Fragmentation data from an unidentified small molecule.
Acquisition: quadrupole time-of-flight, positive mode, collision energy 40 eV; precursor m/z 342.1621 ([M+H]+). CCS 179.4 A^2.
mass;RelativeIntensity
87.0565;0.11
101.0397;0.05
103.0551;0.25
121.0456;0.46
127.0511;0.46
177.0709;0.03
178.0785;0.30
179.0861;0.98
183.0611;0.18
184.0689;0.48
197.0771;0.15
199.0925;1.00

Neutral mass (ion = [M+H]+): 342.1621 - 1.0073 = 341.1548 Da.
My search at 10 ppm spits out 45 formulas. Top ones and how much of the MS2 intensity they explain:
C19H20FN3O2 +2.5 ppm, 100%
C11H24FN5O4S +4.5 ppm, 77%
C12H17F2N9O +7.1 ppm, 90%
C14H18F3N7 -8.1 ppm, 83%
Unlike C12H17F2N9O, C19H20FN3O2 can explain m/z 127.0511, namely as C5H7N2O2+.
Note: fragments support C19H20FN3O2 best. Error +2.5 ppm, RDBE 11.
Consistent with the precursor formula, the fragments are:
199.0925 C14H12F+, loss of C5H9N3O2
179.0861 C14H11+, loss of C5H10FN3O2
178.0785 C9H9FN3+, loss of C10H12O2
127.0511 C5H7N2O2+, loss of C14H14FN
121.0456 C8H6F+, loss of C11H15N3O2
Q: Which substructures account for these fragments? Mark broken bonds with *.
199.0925 *C(Cc1ccccc1)c1ccccc1F
179.0861 *c1ccccc1C(*)Cc1ccccc1
127.0511 *CC(=O)N1CCNC1=O
121.0456 *CC(*)c1ccccc1F
With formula C19H20FN3O2, the structure that explains the spectrum is O=C(CNC(Cc1ccccc1)c1ccccc1F)N1CCNC1=O.
